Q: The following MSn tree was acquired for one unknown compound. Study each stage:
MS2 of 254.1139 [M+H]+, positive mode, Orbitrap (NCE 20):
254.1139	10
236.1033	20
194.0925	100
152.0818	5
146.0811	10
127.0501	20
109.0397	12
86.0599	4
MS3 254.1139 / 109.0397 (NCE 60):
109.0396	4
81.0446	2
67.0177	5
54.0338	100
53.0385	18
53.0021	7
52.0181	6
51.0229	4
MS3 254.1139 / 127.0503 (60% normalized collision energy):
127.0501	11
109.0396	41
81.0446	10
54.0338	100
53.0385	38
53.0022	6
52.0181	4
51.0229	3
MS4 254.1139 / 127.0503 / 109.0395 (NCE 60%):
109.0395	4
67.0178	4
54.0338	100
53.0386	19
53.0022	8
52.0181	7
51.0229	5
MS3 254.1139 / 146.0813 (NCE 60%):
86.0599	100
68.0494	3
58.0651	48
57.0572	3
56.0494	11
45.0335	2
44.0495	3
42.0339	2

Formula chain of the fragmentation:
C11H16N3O4+, minus C6H11NO3 gives C5H5N2O+
C11H16N3O4+, minus C5H4N2O gives C6H12NO3+
Formula: C11H15N3O4
Smiles: Cc1cn[nH]c1C(=O)N1CCOCC1CC(=O)O
